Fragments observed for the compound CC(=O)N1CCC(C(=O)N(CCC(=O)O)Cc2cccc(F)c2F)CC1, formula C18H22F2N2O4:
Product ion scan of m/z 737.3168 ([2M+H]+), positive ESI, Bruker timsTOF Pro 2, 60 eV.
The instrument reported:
84.0815:10[C5H10N+] 112.0767:100[C6H10NO+] 126.0921:26[C7H12NO+] 154.0872:48 172.0984:7[C8H14NO3+] 369.1624:16[C18H23F2N2O4+]
